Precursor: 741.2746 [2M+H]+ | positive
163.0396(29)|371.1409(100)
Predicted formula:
C20H19FN2O4
Determine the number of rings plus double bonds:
12
Which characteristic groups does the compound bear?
amide; lactam; benzene ring; piperazine; aryl fluoride
Which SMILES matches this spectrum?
c1cc(F)cc(CN2CCN(C(=O)c3cccc4c3OCCO4)CC2=O)c1
Which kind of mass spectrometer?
Bruker timsTOF Pro 2
Which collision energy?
40 eV
CCS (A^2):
256.9
